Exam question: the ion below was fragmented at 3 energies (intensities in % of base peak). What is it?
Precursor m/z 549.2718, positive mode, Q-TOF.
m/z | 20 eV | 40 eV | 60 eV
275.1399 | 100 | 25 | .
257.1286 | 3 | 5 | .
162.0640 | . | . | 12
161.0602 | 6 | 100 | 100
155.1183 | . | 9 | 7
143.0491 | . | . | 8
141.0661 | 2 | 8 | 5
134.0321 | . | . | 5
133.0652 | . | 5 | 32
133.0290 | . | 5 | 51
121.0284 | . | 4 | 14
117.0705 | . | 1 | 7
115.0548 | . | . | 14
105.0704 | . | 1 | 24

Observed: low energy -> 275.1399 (C15H19N2O3+) base peak; high energy -> 161.0602 (C10H9O2+) base peak.
- Which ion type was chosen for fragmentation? [2M+H]+
- Annotate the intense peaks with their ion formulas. 275.1399 C15H19N2O3+, 161.0602 C10H9O2+, 133.0652 C9H9O+, 133.0290 C8H5O2+, 121.0284 C7H5O2+, 115.0548 C9H7+, 105.0704 C8H9+
- Best-fit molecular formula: C15H18N2O3
- What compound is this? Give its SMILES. C=CCOc1ccccc1C(=O)NCC1CCC(=O)N1
